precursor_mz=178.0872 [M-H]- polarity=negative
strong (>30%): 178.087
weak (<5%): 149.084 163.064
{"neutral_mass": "179.0946", "formula": "C10H13NO2", "rdbe": "5", "class": "Prenol lipids / Monoterpenoids", "smiles": "Cc1cc(O)c(C(C)C)cc1N=O", "instrument": "Orbitrap ID-X", "collision_energy": "NCE 20"}
